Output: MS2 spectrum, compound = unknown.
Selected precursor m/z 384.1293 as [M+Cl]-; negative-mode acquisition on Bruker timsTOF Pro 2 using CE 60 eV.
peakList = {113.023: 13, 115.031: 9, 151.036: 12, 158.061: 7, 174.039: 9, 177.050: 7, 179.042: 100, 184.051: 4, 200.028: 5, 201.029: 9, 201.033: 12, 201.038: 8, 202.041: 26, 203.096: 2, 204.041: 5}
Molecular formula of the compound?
C18H21F2N3O2
Tentative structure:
CC1(C)OC(C)(C)CC1NC(=O)c1c[nH]nc1-c1c(F)cccc1F
What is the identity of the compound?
3-(2,6-difluorophenyl)-N-(2,2,5,5-tetramethyloxolan-3-yl)-1H-pyrazole-4-carboxamide
